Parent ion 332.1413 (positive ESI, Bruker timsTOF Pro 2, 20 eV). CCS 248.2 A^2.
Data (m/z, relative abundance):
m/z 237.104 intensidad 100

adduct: [M+H]+
formula: C17H18FN3O3
name: 3-fluoro-5-[(2S,4R)-4-methoxy-2-[(pyridin-3-yloxy)methyl]pyrrolidine-1-carbonyl]pyridine
smiles: c1c(F)cncc1C(=O)N1CC(OC)CC1COc1cccnc1
